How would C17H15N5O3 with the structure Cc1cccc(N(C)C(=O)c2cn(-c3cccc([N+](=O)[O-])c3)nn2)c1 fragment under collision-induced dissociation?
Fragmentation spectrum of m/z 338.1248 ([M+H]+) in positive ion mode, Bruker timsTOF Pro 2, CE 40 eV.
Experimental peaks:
mz[162.0921]=100 / mz[147.0687]=86 / mz[248.0950]=29 /
mz[263.1185]=20 / mz[220.1003]=17 / mz[134.0971]=15 /
mz[149.0353]=14 / mz[235.1241]=12 / mz[144.0813]=11 /
mz[172.0767]=9 / mz[119.0499]=8 / mz[236.1080]=7 /
mz[103.0423]=7 / mz[93.0708]=7 / mz[145.0531]=6 /
mz[160.0764]=6
